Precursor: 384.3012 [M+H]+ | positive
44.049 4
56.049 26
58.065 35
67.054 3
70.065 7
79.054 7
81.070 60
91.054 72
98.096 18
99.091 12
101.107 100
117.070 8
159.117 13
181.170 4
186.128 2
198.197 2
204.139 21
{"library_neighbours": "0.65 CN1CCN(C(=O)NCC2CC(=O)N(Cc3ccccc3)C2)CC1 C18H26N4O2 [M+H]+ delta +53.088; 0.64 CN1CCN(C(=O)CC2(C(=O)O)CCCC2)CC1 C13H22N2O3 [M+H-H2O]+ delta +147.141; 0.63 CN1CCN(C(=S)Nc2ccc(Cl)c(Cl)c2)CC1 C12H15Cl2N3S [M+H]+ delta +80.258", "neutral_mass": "383.2937", "candidate_formulas": "C24H37N3O (+0.7 ppm), C14H35F2N9O (+1.7 ppm), C22H42NO2P (-3.6 ppm); 9 CHNOPSFCl formulas within 5 ppm", "formula": "C24H37N3O", "precursor_ion": "C24H38N3O+", "fragments": "204.139 C13H18NO+, 159.117 C12H15+, 101.107 C5H13N2+, 98.096 C6H12N+, 91.054 C7H7+, 81.070 C6H9+, 58.065 C3H8N+, 56.049 C3H6N+", "smiles": "CN1CCN(C2CCC(NC(=O)C3CCC(c4ccccc4)CC3)CC2)CC1", "instrument": "Orbitrap ID-X", "collision_energy": "NCE 60"}
